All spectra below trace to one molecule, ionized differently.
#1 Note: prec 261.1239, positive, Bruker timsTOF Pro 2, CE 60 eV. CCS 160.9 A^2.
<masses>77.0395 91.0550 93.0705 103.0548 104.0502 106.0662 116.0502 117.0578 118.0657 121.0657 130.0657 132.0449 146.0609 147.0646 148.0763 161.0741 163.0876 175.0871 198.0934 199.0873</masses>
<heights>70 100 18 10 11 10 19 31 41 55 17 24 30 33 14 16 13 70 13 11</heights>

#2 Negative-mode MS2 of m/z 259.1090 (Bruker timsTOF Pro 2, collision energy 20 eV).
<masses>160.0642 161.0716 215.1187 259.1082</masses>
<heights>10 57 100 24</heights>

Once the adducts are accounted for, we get 260.1166 from 261.1239 as [M+H]+, 260.1163 from 259.1090 as [M-H]-.
1. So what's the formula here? C14H16N2O3
2. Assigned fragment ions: from the [M+H]+ precursor, 175.0871 C10H11N2O+, 146.0609 C9H8NO+, 118.0657 C8H8N+, 117.0578 C8H7N+, 77.0395 C6H5+
3. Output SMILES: Cc1cc(C)c2oc(N3CCC(C(=O)O)C3)nc2c1
